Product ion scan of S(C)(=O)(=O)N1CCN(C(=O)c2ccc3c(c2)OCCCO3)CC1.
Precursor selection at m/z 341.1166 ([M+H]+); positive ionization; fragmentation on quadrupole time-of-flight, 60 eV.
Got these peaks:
Abundant (> 30 %): 177.0549	149.0241	137.0235	121.0287	107.0126	93.0696	77.0387
Less abundant (5–30 %): 149.0612	136.0156	109.0291	91.0548	65.0385
